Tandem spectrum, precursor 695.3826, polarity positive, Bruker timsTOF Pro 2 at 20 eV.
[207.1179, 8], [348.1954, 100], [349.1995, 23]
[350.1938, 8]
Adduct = [2M+H]+
Neutral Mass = 347.1879
Formula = C15H29N3O4S
Fragments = 348.1954 C15H30N3O4S+
